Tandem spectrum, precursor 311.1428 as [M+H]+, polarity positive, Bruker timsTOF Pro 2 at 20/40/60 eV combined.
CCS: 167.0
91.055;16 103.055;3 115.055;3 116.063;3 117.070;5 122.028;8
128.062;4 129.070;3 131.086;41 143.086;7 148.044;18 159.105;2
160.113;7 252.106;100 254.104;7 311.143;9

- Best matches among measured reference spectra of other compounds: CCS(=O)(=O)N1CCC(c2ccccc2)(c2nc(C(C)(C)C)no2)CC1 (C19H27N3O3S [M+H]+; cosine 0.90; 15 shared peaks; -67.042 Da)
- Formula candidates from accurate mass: C13H16F2N6O (+0.5 ppm), C15H22N2O3S (+1.3 ppm), C14H24ClFO4 (+2.6 ppm), C14H27ClO3S (-4.6 ppm); 38 CHNOPSFCl formulas within 10 ppm
- Neutral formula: C15H22N2O3S
- Identify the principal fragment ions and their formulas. 252.106 C13H18NO2S+, 160.113 C11H14N+, 148.044 C5H10NO2S+, 143.086 C11H11+, 131.086 C10H11+, 122.028 C3H8NO2S+, 117.070 C9H9+, 91.055 C7H7+
- Substructures: amide, sulfonamide, benzene ring, piperidine
- Substance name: 1-(ethanesulfonyl)-N-methyl-4-phenylpiperidine-4-carboxamide
- Inferred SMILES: CCS(=O)(=O)N1CCC(C(=O)NC)(c2ccccc2)CC1
